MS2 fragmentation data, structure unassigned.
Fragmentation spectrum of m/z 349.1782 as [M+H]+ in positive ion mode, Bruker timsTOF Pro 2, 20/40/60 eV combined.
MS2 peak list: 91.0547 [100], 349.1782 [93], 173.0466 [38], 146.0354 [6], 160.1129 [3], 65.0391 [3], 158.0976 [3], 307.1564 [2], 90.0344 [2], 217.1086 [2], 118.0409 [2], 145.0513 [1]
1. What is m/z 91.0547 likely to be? C7H7+
2. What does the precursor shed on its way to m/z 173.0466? C11H16N2
3. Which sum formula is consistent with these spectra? C19H20N6O
4. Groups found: amide; tertiary amine; benzene ring; pyridine; pyrrolidine
5. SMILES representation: O=C(NC1CCN(Cc2ccccc2)C1)c1cccnc1-n1cncn1
